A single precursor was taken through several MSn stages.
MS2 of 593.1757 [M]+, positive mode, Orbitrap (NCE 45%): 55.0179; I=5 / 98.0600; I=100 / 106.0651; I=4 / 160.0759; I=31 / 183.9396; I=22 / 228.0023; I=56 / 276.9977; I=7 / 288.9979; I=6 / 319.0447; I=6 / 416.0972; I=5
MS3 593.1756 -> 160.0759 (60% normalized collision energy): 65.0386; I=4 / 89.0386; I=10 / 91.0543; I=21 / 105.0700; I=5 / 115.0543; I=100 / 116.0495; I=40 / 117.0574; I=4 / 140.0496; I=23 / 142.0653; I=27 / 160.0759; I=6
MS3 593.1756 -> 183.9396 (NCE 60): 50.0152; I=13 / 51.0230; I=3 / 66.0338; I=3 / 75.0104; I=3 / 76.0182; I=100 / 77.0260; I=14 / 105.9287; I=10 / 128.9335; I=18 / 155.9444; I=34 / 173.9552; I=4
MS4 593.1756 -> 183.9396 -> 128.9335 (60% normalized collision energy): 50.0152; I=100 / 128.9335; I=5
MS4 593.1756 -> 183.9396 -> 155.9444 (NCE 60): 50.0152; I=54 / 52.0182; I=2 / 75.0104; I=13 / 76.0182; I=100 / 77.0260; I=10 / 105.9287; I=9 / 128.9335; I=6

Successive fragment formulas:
C30H34BrN4O4+ -(C20H24BrN3O3)-> C10H10NO+
C30H34BrN4O4+ -(C24H31N3O3)-> C6H3BrNO+ -(C2HNO)-> C4H2Br+
C30H34BrN4O4+ -(C24H31N3O3)-> C6H3BrNO+ -(CO)-> C5H3BrN+
- Provide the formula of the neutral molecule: C30H34BrN4O4+
- Deduced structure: CCC[n+]1cc(Br)cc(C(=O)N(CCC(=O)NCCOC(=O)N2CCc3ccccc3C2)c2ccccc2)c1
